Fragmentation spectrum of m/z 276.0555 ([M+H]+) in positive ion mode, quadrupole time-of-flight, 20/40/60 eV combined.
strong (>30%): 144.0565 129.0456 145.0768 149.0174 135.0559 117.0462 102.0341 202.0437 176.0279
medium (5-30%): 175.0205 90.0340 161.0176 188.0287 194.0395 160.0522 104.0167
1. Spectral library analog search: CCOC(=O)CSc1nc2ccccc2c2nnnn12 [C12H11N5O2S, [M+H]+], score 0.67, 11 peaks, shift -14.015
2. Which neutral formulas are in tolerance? C11H15ClNO3P (+1.5 ppm), C11H9N5O2S (+1.9 ppm), C8H15F2NO3S2 (+7.6 ppm), C13H7F2N3O2 (-8.8 ppm); 35 CHNOPSFCl formulas within 10 ppm
3. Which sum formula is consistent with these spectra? C11H9N5O2S
4. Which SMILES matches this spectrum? c1cccc2nc(SCCC(=O)O)n3nnnc3c12
